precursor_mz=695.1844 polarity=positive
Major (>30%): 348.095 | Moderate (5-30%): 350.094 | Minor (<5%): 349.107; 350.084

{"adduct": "[2M+H]+", "formula": "C15H17N5OS2", "instrument": "Bruker timsTOF Pro 2", "collision_energy": "20 eV", "ccs": "258.2"}
